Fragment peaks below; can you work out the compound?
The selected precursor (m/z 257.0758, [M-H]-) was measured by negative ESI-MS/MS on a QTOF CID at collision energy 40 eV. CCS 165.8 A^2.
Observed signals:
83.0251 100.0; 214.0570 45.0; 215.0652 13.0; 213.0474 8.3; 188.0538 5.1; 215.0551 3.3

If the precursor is [M-H]-, then M = 257.0758 + 1.0073 = 258.0831 Da.
formula_candidates=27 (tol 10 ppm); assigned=C14H14N2OS; error=+1.5 ppm; rdbe=9
Annotated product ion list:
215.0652 C12H11N2S-, loss of ketene (C2H2O)
214.0570 C12H10N2S-, loss of C2H3O
213.0474 C12H9N2S-, loss of C2H4O
188.0538 C11H10NS-, loss of C3H3NO
Final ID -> CC(=O)Nc1nc(-c2ccc3c(c2)CCC3)cs1 | C14H14N2OS
